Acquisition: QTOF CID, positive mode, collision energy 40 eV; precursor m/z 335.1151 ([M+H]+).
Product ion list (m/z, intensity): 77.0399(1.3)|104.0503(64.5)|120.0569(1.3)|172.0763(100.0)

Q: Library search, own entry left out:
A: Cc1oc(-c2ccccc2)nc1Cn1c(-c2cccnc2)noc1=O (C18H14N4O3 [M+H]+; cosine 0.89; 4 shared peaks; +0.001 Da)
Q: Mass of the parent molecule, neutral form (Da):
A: 334.1066
Q: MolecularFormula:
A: C18H14N4O3
Q: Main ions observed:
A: 172.0763 C11H10NO+
Q: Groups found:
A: benzene ring, pyridine
Q: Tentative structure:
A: c1cccc(-c2nc(Cn3c(-c4ccccn4)noc3=O)c(C)o2)c1
